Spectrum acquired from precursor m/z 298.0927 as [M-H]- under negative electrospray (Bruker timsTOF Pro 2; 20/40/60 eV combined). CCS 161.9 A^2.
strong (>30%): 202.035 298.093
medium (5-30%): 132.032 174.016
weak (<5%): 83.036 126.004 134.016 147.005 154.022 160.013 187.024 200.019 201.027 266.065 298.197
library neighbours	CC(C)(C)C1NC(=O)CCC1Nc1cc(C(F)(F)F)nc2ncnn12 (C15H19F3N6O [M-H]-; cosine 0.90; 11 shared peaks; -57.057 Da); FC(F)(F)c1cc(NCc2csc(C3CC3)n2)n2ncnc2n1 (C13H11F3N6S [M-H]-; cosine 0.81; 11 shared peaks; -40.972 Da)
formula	C12H12F3N5O
smiles	OCC1C=CC(Nc2cc(C(F)(F)F)nc3ncnn23)C1
